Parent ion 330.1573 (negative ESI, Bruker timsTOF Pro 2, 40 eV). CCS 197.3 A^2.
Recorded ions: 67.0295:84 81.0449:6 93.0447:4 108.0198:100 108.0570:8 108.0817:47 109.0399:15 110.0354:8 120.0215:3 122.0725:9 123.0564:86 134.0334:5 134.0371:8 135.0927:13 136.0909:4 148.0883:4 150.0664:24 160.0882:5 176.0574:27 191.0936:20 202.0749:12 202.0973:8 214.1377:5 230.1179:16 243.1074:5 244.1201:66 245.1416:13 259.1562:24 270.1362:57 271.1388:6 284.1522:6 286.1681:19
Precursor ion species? [M-H]-. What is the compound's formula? C16H21N5O3. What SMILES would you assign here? CC(C)(C(=O)O)n1cc(NC(=O)c2ccnn2C2CCCC2)cn1.
